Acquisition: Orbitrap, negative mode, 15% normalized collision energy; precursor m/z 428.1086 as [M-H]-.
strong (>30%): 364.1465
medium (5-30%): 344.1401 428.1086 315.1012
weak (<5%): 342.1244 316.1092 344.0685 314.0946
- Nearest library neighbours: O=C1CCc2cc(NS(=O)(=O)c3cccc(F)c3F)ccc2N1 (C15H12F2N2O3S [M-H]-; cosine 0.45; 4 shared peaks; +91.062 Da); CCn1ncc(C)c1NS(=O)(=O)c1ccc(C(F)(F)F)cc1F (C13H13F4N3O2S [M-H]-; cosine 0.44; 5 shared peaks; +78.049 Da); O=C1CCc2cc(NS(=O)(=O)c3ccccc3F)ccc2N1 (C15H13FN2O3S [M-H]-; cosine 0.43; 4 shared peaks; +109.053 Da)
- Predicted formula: C21H20FN3O4S
- Annotate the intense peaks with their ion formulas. 364.1465 C21H19FN3O2-; 344.1401 C21H18N3O2-; 342.1244 C21H16N3O2-
- Anyone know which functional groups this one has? amide; aniline nitrogen; sulfonamide; benzene ring; aryl fluoride
- Structure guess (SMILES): c1ccc2ccc(OCC)c(C(=O)Nc3cc4c(cc3F)N(C)S(=O)(=O)N4C)c2c1
